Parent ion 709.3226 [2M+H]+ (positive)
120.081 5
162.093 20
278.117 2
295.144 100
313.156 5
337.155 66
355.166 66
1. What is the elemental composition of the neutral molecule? C20H22N2O4
2. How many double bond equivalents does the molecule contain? 11
3. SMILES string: c1(CCC(=O)NC(C)c2cccc(NC(C)=O)c2)ccc(C(=O)O)cc1
4. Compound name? 4-(2-{[1-(3-acetamidophenyl)ethyl]carbamoyl}ethyl)benzoic acid
5. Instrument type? Bruker timsTOF Pro 2
6. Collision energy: stepped 20/40/60 eV
7. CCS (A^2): 249.7
